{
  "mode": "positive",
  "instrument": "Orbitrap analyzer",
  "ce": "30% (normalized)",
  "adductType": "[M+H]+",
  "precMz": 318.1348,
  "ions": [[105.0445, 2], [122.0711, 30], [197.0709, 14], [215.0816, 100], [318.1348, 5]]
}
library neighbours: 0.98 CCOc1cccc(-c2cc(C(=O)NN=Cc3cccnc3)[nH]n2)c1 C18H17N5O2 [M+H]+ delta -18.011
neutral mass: 317.1277
formula: C18H15N5O
fragments: 197.0709 C12H9N2O+; 122.0711 C6H8N3+
smiles: O=C(NN=Cc1cccnc1)c1[nH]nc2c1CCc1ccccc1-2
